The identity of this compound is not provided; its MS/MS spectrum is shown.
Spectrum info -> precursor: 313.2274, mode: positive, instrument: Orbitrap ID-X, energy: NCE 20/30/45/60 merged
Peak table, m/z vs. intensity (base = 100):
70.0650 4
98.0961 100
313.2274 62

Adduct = [M+H]+
Formula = C20H28N2O
Groups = amide; tertiary amine; benzene ring; piperidine
Smiles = O=C(CCN1CCCCC1)Nc1c2c(cc3c1CCC3)CCC2
Name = N-(1,2,3,5,6,7-hexahydro-s-indacen-4-yl)-3-(1-piperidinyl)propanamide
